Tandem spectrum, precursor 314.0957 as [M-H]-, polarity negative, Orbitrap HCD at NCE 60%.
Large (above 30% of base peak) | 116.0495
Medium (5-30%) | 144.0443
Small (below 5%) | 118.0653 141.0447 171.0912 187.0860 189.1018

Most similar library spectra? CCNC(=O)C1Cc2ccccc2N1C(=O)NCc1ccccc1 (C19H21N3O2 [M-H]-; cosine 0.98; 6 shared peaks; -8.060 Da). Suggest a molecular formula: C16H17N3O2S. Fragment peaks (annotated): 189.1018 C11H13N2O-, 144.0443 C9H6NO-, 116.0495 C8H6N-. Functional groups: amide, urea, benzene ring, thiophene. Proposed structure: CCNC(=O)C1Cc2ccccc2N1C(=O)Nc1cccs1.
